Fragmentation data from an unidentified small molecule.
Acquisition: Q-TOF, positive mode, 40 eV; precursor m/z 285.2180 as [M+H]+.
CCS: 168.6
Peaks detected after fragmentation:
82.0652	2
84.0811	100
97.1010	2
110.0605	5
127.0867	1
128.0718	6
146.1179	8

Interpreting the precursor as [M+H]+ gives M = 285.2180 - 1.0073, i.e. 284.2107 Da.
Neutral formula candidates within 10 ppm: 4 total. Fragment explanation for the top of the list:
C15H28N2O3 +2.6 ppm, 100%
C13H25FN6 -6.2 ppm, 89%
C15H28F4 -7.0 ppm, 0%
C8H25FN8O2 +8.0 ppm, 6%
C13H25FN6 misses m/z 146.1179; C15H28N2O3 gets it as C7H16NO2+.
Fragment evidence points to C15H28N2O3; deviation +2.6 ppm, 3 rings plus double bonds.
Assigned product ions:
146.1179 C7H16NO2+, loss of C8H13NO
128.0718 C6H10NO2+, loss of C9H19NO
110.0605 C6H8NO+, loss of C9H21NO2
84.0811 C5H10N+, loss of C10H19NO3; tetrahydropyridinium (piperidine type)
The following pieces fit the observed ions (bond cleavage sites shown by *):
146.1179 *N1CCC(OCCO)CC1
128.0718 *OC1CCN(C(*)=O)CC1
110.0605 *C(=O)N1CCC(*)CC1
84.0811 *C1CCN(*)CC1
Structure: O=C(NC1CCCCCC1)N1CCC(OCCO)CC1 (C15H28N2O3).
